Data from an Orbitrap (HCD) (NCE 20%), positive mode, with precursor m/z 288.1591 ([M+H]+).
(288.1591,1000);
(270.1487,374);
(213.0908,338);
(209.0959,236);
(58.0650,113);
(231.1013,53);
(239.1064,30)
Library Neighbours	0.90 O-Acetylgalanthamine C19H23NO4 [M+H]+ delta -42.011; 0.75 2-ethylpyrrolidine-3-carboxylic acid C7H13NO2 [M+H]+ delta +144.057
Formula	C17H21NO3
Rdbe	8
Groups	alcohol, methoxy, tertiary amine, benzene ring
Smiles	COc1ccc2c3c1OC1CC(O)C=CC31CCN(C)C2
Name	Epigalantamine
Main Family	Amaryllidaceae
